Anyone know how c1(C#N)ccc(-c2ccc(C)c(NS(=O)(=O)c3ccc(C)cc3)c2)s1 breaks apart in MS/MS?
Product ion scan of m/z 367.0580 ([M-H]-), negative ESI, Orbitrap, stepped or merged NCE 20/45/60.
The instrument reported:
63.9620 ... 37 (O2S-), 91.0550 ... 15 (C7H7-), 107.0499 ... 5, 155.0170 ... 80 (C7H7O2S-), 367.0564 ... 100 (C19H15N2O2S2-)
